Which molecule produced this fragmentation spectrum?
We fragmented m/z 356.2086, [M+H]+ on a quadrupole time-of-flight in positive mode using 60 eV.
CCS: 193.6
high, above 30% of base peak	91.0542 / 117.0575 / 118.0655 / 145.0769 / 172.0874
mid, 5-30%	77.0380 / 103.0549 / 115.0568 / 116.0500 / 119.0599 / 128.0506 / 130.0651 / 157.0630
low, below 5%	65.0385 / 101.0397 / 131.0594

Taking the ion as [M+H]+, the neutral mass is 356.2086 - 1.0073 = 355.2013 Da.
Formula: C19H25N5O2, +1.4 ppm, RDBE 10 (one of 34 candidates at 10 ppm).
What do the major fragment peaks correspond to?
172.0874 C10H10N3+, loss of C9H16N2O2
145.0769 C9H9N2+, loss of C10H17N3O2
118.0655 C8H8N+, loss of C11H18N4O2
117.0575 C8H7N+, loss of C11H19N4O2
116.0500 C8H6N+, loss of C11H20N4O2
103.0549 C8H7+, loss of C11H19N5O2
91.0542 C7H7+, loss of C12H19N5O2; benzyl/tropylium
Here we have 4-[2-hydroxy-3-({1-[4-(1H-1,2,4-triazol-1-yl)phenyl]ethyl}amino)propyl]oxane-4-carbonitrile, C19H25N5O2, whose SMILES is CC(NCC(O)CC1(C#N)CCOCC1)c1ccc(-n2cncn2)cc1.
